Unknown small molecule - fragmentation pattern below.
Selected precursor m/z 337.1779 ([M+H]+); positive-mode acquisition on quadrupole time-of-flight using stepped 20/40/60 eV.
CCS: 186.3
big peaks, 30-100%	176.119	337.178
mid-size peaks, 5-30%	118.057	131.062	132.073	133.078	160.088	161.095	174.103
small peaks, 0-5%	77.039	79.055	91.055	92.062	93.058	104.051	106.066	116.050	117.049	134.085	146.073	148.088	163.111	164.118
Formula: C18H20N6O
Smiles: c1(C2CCCN2C(=O)c2cc(C)c(C#N)cn2)ccc(N(C)C)nn1
